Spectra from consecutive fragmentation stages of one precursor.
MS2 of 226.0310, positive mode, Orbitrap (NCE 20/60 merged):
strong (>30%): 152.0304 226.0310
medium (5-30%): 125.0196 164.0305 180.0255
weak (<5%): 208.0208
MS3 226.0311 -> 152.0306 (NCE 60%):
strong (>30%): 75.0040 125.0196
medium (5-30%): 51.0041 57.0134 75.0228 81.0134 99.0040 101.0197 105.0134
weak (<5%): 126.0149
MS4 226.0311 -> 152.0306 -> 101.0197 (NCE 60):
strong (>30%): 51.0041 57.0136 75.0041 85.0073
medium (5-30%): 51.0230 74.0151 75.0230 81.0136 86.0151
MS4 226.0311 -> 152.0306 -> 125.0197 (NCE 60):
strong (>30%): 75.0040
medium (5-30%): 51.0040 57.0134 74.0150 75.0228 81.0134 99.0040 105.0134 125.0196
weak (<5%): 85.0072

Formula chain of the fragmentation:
C10H6F2NO3+ -(C2H2O3)-> C8H4F2N+ -(C3HN)-> C5H3F2+
C10H6F2NO3+ -(C2H2O3)-> C8H4F2N+ -(CHN)-> C7H3F2+
Q: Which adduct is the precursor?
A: [M+H]+
Q: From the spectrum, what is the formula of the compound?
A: C10H5F2NO3
Q: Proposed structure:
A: O=C(O)c1c[nH]c2cc(F)c(F)cc2c1=O
Q: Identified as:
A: 6,7-difluoro-4-oxo-1,4-dihydroquinoline-3-carboxylic acid
